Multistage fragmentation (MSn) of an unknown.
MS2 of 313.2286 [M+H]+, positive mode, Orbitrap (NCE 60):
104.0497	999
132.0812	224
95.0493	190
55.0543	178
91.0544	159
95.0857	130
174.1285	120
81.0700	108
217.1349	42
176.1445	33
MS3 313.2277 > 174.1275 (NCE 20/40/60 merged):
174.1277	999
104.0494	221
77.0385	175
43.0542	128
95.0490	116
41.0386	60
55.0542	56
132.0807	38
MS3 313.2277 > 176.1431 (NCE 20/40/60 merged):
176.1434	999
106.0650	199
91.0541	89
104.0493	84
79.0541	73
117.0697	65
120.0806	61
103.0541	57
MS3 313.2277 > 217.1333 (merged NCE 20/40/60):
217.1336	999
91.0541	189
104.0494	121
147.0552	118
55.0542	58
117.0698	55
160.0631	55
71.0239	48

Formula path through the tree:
C20H29N2O+ -(C8H13NO)-> C12H16N+
C20H29N2O+ -(C8H11NO)-> C12H18N+
C20H29N2O+ -(C7H12)-> C13H17N2O+
- Identify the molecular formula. C20H28N2O
- Annotated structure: CCCCCC(=NNC(=O)C1C2CCCCC21)c1ccccc1
